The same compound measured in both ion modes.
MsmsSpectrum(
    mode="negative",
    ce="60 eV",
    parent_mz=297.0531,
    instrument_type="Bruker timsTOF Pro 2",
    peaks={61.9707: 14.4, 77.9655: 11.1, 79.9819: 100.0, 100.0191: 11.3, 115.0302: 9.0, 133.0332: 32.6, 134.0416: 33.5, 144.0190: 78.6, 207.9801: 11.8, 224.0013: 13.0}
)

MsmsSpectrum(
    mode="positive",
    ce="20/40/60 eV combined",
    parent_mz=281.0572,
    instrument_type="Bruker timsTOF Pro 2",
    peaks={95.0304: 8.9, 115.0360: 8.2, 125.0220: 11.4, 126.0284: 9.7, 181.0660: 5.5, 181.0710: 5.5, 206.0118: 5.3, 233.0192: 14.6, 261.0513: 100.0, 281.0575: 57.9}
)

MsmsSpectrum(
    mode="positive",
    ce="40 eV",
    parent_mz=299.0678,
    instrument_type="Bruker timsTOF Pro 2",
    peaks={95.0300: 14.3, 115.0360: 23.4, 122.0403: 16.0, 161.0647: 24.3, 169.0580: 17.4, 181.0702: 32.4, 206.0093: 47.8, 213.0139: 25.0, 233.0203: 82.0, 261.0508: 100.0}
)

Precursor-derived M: 298.0604 from 297.0531 as [M-H]-, 298.0605 from 281.0572 as [M+H-H2O]+, 298.0605 from 299.0678 as [M+H]+.
formula: C10H13F3N2O3S
fragments: from the [M-H]- precursor, 224.0013 C7H5F3NO2S-, 144.0190 C7H3F3-, 79.9819 H2NO2S-, 77.9655 NO2S-, 61.9707 NOS-
smiles: CC(O)CNc1ccc(S(N)(=O)=O)cc1C(F)(F)F
